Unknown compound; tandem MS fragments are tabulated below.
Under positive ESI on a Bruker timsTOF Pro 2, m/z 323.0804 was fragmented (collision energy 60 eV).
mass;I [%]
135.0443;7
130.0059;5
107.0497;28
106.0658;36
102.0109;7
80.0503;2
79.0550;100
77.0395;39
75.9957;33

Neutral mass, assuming [M+H]+: 323.0804 - 1.0073 = 322.0731 Da.
85 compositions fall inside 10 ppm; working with C15H15ClN2O4 (+3.4 ppm; RDBE 9).
MS2 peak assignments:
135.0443 C8H7O2+, loss of C7H9ClN2O2
107.0497 C7H7O+, loss of C8H9ClN2O3
106.0658 C7H8N+, loss of C8H8ClNO4
102.0109 C4H5ClN+, loss of C11H11NO4
79.0550 C6H7+, loss of C9H9ClN2O4
77.0395 C6H5+, loss of C9H11ClN2O4; phenyl
75.9957 C2H3ClN+, loss of C13H13NO4
Suggested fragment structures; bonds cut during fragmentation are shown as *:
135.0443 *C(C(=O)O)c1ccccc1
106.0658 *NC(*)c1ccccc1
79.0550 *c1ccccc1
77.0395 *c1ccccc1
Compound: Cc1noc(Cl)c1CCC(=O)NC(C(=O)O)c1ccccc1; Formula: C15H15ClN2O4
Configuration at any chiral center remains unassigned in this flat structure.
